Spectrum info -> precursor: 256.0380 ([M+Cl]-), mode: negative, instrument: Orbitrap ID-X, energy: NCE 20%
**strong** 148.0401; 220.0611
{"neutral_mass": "221.0688", "formula": "C11H11NO4", "precursor_ion": "C11H11ClNO4-", "neutral_losses": "ClH (hydrogen chloride) to 220.0611", "smiles": "Cc1ccc2oc(=O)n(CCC(=O)O)c2c1"}
